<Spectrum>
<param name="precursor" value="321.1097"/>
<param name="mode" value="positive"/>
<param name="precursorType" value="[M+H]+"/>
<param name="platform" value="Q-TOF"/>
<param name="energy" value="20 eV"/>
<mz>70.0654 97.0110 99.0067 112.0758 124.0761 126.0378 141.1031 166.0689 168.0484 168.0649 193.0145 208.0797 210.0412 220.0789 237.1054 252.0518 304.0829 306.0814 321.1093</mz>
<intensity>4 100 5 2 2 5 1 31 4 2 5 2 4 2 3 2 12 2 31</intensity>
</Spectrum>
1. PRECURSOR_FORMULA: C16H21N2OS2+
2. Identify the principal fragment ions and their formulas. 304.0829 C16H18NOS2+, 193.0145 C10H9S2+, 97.0110 C5H5S+
3. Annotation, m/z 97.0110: C5H5S+
4. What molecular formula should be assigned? C16H20N2OS2
5. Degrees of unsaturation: 8
6. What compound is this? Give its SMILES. NC1(CC(=O)N(Cc2cccs2)Cc2cccs2)CCC1
